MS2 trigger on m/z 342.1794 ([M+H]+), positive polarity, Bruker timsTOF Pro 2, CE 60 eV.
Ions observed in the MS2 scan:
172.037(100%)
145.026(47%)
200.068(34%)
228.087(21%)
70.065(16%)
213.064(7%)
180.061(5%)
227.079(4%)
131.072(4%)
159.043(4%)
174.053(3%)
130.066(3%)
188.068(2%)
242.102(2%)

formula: C17H22F3N3O
smiles: O=C(CCN1CCN(c2cccc(C(F)(F)F)c2)CC1)NC1CC1
name: N-cyclopropyl-3-{4-[3-(trifluoromethyl)phenyl]piperazin-1-yl}propanamide
